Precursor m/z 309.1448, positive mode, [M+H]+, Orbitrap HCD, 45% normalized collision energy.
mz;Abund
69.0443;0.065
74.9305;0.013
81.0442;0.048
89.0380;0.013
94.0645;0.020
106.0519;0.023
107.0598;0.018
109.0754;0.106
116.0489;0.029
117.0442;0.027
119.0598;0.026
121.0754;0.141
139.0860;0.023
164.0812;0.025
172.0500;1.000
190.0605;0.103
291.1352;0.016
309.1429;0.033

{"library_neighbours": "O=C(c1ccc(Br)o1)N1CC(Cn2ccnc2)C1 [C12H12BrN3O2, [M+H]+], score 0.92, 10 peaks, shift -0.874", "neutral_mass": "308.1386", "candidate_formulas": "C15H26ClFOS (-0.5 ppm), C16H16N6O (-3.4 ppm), C8H18ClFN10 (-4.3 ppm); 17 CHNOPSFCl formulas within 5 ppm", "formula": "C16H16N6O", "fragments": "172.0500 C9H6N3O+, 121.0754 C7H9N2+, 109.0754 C6H9N2+, 81.0442 C4H5N2+, 69.0443 C3H5N2+", "groups": "amide; benzene ring; imidazole", "smiles": "c1nccn1CC1CN(C(=O)c2cnn(-c3ccccc3)n2)C1"}
